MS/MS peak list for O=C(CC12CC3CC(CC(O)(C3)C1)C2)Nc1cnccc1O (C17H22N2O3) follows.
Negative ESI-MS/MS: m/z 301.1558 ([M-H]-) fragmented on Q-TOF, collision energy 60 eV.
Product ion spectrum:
91.0282	9
108.0320	25
109.0408	100
Collision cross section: 182.1
